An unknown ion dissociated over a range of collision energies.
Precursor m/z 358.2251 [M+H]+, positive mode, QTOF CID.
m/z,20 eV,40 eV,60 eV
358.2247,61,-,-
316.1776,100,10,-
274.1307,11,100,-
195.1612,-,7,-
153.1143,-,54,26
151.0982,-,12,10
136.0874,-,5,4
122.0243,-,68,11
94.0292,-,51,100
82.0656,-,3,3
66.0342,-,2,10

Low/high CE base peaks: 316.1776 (C16H22N5O2+) / 94.0292 (C5H4NO+).
1. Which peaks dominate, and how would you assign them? 316.1776 C16H22N5O2+; 274.1307 C13H16N5O2+; 153.1143 C7H13N4+; 151.0982 C7H11N4+; 122.0243 C6H4NO2+; 94.0292 C5H4NO+
2. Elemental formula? C19H27N5O2
3. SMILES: CC(C)Oc1cccc(C(=O)N2CCC(c3nncn3C(C)C)CC2)n1
4. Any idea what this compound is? 2-{4-[4-(propan-2-yl)-4H-1,2,4-triazol-3-yl]piperidine-1-carbonyl}-6-(propan-2-yloxy)pyridine
